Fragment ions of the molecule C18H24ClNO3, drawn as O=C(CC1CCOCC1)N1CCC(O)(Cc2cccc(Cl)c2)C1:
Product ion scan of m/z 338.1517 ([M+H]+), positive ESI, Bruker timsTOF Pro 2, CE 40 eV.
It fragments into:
194.0737 100 C11H13ClN+ | 125.0161 28 C7H6Cl+ | 177.0475 24 C11H10Cl+ | 83.0502 20 C5H7O+ | 142.0785 11 C11H10+ | 165.0474 9 C10H10Cl+ | 212.0848 6 C11H15ClNO+ | 141.0710 4 C11H9+ | 320.1421 3 C18H23ClNO2+ | 149.0164 3 C9H6Cl+ | 81.0711 3 C6H9+
